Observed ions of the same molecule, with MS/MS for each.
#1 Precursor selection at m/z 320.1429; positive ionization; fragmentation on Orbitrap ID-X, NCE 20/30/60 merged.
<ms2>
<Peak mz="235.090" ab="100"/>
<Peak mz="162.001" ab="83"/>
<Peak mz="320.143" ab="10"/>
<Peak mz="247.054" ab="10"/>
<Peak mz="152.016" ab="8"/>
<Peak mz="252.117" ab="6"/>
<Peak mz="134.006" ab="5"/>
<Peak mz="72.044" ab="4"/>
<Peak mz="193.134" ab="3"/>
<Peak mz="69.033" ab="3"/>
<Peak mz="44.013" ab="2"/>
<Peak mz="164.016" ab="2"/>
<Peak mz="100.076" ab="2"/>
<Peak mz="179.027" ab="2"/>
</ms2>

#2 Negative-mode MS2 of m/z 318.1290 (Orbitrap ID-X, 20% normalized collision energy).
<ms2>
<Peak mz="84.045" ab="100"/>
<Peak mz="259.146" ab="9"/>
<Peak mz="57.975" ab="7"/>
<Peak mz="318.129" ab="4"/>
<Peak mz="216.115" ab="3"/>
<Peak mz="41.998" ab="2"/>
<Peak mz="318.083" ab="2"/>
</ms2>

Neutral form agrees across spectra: 319.1356 from 320.1429 as [M+H]+; 319.1363 from 318.1290 as [M-H]-.
formula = C16H21N3O2S
fragments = from the [M+H]+ precursor, 252.117 C12H18N3OS+, 247.054 C12H11N2O2S+, 235.090 C12H15N2OS+, 162.001 C8H4NOS+, 134.006 C7H4NS+
smiles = CCN(CC)C(=O)c1cccc(NC(=S)NC(=O)C2CC2)c1
